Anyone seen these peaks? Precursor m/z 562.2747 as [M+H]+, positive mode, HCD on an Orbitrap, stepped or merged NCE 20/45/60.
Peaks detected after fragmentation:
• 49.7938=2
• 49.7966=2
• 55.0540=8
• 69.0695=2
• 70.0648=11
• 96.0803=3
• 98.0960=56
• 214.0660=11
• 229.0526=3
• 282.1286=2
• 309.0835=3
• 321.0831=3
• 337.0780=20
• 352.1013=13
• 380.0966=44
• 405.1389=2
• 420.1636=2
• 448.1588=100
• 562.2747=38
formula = C27H34F3N7O3
class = Organoheterocyclic compounds / Pyrimidodiazepines
smiles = COc1cc(C(=O)NC2CCN(C)CC2)c(F)cc1Nc1ncc2c(n1)N(C1CCCC1)CC(F)(F)C(=O)N2C
